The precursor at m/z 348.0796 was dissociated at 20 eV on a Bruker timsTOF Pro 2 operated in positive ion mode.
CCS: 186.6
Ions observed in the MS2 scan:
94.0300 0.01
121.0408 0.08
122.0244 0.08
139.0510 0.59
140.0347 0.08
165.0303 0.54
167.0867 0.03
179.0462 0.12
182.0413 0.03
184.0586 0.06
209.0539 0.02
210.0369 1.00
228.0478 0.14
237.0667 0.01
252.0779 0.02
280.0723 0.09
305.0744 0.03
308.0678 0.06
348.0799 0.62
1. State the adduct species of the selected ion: [M+H]+
2. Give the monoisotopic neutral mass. 347.0718
3. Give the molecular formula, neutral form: C16H11F2N3O4
4. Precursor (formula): C16H12F2N3O4+
5. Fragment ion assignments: 308.0678 C16H10N3O4+, 210.0369 C10H6F2NO2+, 184.0586 C9H8F2NO+, 182.0413 C9H6F2NO+
6. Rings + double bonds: 12
7. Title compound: N-{3-[4-(difluoromethoxy)phenyl]-1,2-oxazol-5-yl}-2-oxo-1,2-dihydropyridine-4-carboxamide
8. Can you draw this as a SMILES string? O=C(Nc1cc(-c2ccc(OC(F)F)cc2)no1)c1cc[nH]c(=O)c1
